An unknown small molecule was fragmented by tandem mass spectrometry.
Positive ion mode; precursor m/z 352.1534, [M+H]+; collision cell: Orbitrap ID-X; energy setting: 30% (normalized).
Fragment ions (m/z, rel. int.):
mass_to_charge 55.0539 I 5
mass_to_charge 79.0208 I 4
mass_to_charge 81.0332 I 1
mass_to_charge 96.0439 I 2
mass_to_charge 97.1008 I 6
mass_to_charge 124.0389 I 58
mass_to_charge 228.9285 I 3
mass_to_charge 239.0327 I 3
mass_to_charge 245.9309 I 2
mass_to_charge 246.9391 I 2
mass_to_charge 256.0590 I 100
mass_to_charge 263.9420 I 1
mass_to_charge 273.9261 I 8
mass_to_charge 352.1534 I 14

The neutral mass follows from [M+H]+ as 352.1534 - 1.0073 = 351.1461 Da.
31 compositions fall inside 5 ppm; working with C16H21F4NO3 (+1.0 ppm; RDBE 5).
Identify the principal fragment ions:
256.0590 C9H10F4NO3+, loss of C7H12
239.0327 C9H7F4O3+, loss of C7H15N
124.0389 C6H6NO2+, loss of C10H16F4O
97.1008 C7H13+, loss of C9H9F4NO3
55.0539 C4H7+, loss of C12H15F4NO3
Output: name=N-cycloheptyl-5-[(2,2,3,3-tetrafluoropropoxy)methyl]-2-furamide; formula=C16H21F4NO3; smiles=O=C(NC1CCCCCC1)c1ccc(COCC(F)(F)C(F)F)o1
